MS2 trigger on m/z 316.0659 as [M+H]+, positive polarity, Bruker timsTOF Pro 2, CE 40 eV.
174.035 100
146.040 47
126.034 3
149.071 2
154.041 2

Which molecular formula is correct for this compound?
C16H11ClFN3O
What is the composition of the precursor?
C16H12ClFN3O+
Main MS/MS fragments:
174.035 C10H5FNO+; 146.040 C9H5FN+; 126.034 C9H4N+
Name:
N-(5-chloropyridin-2-yl)-6-fluoro-N-methylquinoline-8-carboxamide
Proposed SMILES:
CN(C(=O)c1cc(F)cc2cccnc12)c1ccc(Cl)cn1
